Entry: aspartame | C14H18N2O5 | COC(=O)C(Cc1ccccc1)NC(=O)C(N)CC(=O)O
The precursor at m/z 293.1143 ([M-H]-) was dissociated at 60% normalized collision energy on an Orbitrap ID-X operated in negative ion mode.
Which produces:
m/z | height | Ion
41.998 | 1000 | CNO-
52.019 | 69 | C3H2N-
70.029 | 284 | C3H4NO-
81.021 | 297 | C4H3NO-
81.045 | 47 | 
82.017 | 62 | 
91.055 | 159 | C7H7-
96.008 | 42 | C4H2NO2-
97.040 | 594 | C4H5N2O-
99.056 | 94 | C4H7N2O-
109.016 | 67 | C5H3NO2-
116.050 | 120 | C8H6N-
118.066 | 514 | C8H8N-
126.043 | 69 | C5H6N2O2-
157.077 | 48 | C10H9N2-
